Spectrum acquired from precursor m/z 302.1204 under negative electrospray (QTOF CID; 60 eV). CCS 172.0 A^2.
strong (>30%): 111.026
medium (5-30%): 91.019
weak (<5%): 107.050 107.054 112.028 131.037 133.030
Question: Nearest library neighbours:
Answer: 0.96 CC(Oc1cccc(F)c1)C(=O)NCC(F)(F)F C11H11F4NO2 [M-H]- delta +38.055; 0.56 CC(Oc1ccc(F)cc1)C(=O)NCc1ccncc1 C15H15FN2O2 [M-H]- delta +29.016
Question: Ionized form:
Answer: [M-H]-
Question: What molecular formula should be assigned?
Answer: C17H18FNO3
Question: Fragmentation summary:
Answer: 133.030 C8H5O2-; 111.026 C6H4FO-; 91.019 C6H3O-
Question: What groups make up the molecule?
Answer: amide; phenol; benzene ring; aryl fluoride
Question: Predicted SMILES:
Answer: CC(CNC(=O)Cc1ccccc1O)Oc1ccccc1F
